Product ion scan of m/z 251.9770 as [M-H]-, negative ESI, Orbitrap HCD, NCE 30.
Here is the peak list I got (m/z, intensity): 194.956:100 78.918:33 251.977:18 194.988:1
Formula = C9H8BrN3O
Fragments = 194.956 C7H4BrN2-; 78.918 Br-
Smiles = O=C(NC)c1n[nH]c2ccc(Br)cc12
